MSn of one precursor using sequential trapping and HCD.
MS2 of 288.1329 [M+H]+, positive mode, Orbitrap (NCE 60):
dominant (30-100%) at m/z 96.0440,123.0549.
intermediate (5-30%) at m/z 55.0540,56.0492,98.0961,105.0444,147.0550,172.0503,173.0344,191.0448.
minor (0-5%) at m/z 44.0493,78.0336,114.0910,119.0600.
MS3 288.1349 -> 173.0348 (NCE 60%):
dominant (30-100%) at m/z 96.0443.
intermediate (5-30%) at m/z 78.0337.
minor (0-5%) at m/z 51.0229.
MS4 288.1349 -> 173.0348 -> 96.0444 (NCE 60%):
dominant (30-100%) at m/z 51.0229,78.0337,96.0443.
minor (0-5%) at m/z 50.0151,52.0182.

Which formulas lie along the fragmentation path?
C15H18N3O3+ -(C6H13NO)-> C9H5N2O2+
Formula	C15H17N3O3
Smiles	O=C(c1cnc2ccccn2c1=O)N(CCO)C1CCC1
